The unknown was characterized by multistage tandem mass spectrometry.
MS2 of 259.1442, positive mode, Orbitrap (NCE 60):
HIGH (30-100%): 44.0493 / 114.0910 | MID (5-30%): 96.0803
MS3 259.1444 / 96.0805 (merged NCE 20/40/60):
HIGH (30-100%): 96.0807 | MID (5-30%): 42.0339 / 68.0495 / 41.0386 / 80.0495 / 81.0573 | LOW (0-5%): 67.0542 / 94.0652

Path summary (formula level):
C15H19N2O2+, minus C9H9NO2 gives C6H10N+
1. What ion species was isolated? [M+H]+
2. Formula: C15H18N2O2
3. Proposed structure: OC1CCN(Cc2cc(-c3ccccc3)on2)CC1
